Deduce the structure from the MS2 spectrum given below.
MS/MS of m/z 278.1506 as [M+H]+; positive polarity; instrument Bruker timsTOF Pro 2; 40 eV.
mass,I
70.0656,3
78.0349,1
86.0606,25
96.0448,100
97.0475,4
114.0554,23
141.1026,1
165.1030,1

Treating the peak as [M+H]+ leaves a neutral of 278.1506 - 1.0073 = 277.1433 Da.
Note: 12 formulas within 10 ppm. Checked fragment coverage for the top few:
C11H20FN3O4 -1.7 ppm, 97%
C14H19N3O3 +2.5 ppm, 97%
C12H24NO4P -3.5 ppm, 96%
C9H20ClN7O +5.5 ppm, 96%
C8H20N7O2P +6.2 ppm, 97%
Tie-break: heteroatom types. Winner C14H19N3O3 (+2.5 ppm, RDBE 7); runner-up C11H20FN3O4 needs more element kinds.
Subformula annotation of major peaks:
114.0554 C5H8NO2+, loss of C9H12N2O
96.0448 C5H6NO+, loss of C9H14N2O2
86.0606 C4H8NO+, loss of C10H12N2O2
70.0656 C4H8N+, loss of C10H12N2O3; pyrrolinium (proline/pyrrolidine immonium)
These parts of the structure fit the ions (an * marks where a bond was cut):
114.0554 *C(=O)CN(C)C(C)=O
96.0448 *Oc1ccncc1
86.0606 *CN(C)C(C)=O
70.0656 *C1CCN(*)C1
The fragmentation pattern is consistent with CC(=O)N(C)CC(=O)N1CCC(Oc2ccncc2)C1, formula C14H19N3O3.
